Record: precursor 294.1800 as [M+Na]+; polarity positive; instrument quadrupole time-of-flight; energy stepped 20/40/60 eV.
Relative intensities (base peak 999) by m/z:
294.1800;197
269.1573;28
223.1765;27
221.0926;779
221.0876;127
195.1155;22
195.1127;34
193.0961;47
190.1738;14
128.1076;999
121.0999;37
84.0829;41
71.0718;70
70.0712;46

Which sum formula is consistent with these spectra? C13H25N3O3
Molecular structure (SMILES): CC1CN(CC(=O)NC(=O)NC(C)(C)C)CC(C)O1
So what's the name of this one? 3-tert-butyl-1-[2-(2,6-dimethylmorpholin-4-yl)acetyl]urea
